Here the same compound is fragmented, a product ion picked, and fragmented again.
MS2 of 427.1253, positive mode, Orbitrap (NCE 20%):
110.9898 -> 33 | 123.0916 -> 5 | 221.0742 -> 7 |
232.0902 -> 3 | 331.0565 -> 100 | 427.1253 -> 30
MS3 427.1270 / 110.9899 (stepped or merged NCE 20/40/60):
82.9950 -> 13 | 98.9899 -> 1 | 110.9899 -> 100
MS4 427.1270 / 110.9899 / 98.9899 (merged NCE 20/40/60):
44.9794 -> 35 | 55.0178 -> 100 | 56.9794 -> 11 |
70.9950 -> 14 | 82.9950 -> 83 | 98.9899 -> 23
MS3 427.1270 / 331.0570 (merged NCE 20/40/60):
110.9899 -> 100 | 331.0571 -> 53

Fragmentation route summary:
C21H23N4O2S2+, minus C16H20N4OS gives C5H3OS+, minus C gives C4H3OS+
C21H23N4O2S2+, minus C5H8N2 gives C16H15N2O2S2+
Which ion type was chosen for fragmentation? [M+H]+
What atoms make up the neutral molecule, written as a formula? C21H22N4O2S2
Structure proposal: CCOc1cccc2sc(N(CCn3nc(C)cc3C)C(=O)c3cccs3)nc12
